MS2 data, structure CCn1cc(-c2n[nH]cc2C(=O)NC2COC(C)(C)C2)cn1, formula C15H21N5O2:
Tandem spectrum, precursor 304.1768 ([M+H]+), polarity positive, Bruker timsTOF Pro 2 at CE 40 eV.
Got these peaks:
strong (>30%): 189.0780 [C9H9N4O+]
medium (5-30%): 161.0464 [C7H5N4O+] 202.1096 [C10H12N5+]
weak (<5%): 81.0708 [C6H9+] 134.0357 [C6H4N3O+] 174.0786 [C8H8N5+]
